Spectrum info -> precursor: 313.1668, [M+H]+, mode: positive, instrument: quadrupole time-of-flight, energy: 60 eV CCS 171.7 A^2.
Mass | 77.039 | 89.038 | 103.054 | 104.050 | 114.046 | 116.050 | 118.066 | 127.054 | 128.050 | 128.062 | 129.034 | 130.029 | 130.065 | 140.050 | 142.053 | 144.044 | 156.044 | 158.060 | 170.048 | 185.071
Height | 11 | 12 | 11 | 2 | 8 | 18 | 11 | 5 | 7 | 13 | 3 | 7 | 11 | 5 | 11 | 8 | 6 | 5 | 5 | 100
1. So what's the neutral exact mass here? 312.1586
2. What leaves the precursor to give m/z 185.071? C6H12N2O
3. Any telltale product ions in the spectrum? 77.039 = phenyl
4. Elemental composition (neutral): C17H20N4O2
5. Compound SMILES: Cn1ncc(C(=O)N2CCCC(C(N)=O)C2)c1-c1ccccc1
6. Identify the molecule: 1-(1-methyl-5-phenyl-1H-pyrazole-4-carbonyl)piperidine-3-carboxamide
